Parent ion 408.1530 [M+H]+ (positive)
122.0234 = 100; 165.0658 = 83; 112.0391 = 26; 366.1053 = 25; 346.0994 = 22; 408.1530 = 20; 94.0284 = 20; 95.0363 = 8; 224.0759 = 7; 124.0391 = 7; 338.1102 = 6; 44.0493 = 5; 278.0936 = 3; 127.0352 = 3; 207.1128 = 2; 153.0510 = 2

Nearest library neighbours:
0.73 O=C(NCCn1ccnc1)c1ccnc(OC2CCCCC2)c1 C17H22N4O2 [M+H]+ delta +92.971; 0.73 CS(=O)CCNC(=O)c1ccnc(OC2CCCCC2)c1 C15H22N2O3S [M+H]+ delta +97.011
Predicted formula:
C20H20F3N3O3
Assign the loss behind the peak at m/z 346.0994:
C3H7F
Write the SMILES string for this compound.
O=C1NCCN(C(=O)c2cncc(OC(C)C)c2)C1c1ccc(C(F)(F)F)cc1
Instrument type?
Orbitrap ID-X
Energy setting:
stepped or merged NCE 20/30/60
